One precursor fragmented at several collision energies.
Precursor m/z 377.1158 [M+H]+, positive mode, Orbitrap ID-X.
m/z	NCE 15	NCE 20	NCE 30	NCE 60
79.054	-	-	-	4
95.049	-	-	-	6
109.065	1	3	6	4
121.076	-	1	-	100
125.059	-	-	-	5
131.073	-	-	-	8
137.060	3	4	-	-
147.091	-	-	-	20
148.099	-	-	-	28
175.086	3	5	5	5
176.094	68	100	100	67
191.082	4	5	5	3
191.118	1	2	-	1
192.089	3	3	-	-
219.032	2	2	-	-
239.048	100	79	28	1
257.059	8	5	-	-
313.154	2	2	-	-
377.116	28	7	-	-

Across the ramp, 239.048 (C10H11N2O3S+) is the base peak at the low end and 121.076 (C7H9N2+) at the high end.
Product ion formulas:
239.048 C10H11N2O3S+; 176.094 C10H12N2O+; 148.099 C9H12N2+; 147.091 C9H11N2+; 121.076 C7H9N2+
Top-ranked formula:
C18H20N2O5S
SMILES:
C1CC(=O)N(c2cccc(NS(=O)(=O)c3cc(OC)ccc3OC)c2)C1
